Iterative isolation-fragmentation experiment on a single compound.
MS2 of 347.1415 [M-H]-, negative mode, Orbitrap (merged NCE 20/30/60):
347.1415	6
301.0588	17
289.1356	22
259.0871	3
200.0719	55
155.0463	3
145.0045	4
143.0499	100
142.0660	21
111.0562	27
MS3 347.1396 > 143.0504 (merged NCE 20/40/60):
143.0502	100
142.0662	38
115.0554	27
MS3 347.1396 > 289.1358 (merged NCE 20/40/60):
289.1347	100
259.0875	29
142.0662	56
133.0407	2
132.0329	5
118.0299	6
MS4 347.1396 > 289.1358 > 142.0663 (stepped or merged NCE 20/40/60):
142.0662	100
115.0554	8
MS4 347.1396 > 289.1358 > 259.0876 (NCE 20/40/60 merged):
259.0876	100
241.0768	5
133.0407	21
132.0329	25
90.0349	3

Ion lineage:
C21H19N2O3- -(C11H12N2O2)-> C10H7O-
C21H19N2O3- -(C2H2O2)-> C19H17N2O- -(C2H6)-> C17H11N2O-
Identify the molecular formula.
C21H20N2O3
Enter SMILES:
C(=O)(COc1ccc2ccccc2c1)NN=Cc1cccc(OCC)c1
Name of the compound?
N'-(3-ethoxybenzylidene)-2-(2-naphthyloxy)acetohydrazide
